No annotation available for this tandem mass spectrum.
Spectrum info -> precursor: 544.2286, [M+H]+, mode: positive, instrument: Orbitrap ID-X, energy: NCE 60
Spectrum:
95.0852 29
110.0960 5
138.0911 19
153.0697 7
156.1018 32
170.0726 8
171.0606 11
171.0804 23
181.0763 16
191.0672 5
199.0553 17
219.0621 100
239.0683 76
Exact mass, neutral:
543.2208
Can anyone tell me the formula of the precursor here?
C28H32F6NO3+
Neutral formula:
C28H31F6NO3
Which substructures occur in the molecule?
carboxylic acid; tertiary amine; benzene ring; piperidine; pyrrolidine; trifluoromethyl
Putative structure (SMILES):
CC(c1ccc2ccc(OC3CCC(C(F)(F)F)CC3)c(C(F)(F)F)c2c1)N1C2CCC1CC(C(=O)O)C2
Any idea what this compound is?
Autotaxin modulator 1
